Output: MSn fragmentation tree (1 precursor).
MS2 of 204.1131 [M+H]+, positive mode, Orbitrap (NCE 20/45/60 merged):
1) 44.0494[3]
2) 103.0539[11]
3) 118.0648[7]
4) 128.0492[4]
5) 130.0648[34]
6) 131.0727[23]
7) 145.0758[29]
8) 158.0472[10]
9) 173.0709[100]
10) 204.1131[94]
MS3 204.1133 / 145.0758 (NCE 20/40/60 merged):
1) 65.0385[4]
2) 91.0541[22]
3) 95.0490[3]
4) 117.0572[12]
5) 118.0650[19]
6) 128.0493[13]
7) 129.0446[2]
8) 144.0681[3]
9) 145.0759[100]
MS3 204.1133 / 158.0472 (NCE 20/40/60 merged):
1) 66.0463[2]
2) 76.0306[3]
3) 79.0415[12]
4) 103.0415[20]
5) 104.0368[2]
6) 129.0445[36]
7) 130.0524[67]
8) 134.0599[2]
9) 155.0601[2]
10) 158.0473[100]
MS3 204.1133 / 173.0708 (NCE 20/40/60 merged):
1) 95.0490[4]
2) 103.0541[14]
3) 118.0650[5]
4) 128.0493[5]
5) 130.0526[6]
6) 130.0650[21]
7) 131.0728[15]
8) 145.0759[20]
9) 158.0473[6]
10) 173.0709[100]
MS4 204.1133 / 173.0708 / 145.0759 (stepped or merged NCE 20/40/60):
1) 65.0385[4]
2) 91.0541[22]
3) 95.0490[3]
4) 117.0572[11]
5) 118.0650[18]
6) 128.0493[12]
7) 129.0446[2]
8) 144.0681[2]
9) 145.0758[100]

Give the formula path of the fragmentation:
C11H14N3O+, minus C2H5NO gives C9H9N2+
C11H14N3O+, minus C2H8N gives C9H6N2O+
C11H14N3O+, minus CH5N gives C10H9N2O+, minus CO gives C9H9N2+
Question: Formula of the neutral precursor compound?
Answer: C11H13N3O
Question: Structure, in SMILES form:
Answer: CNC1Cc2cccc3[nH]c(=O)n(c23)C1
Question: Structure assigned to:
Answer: Sumanirole
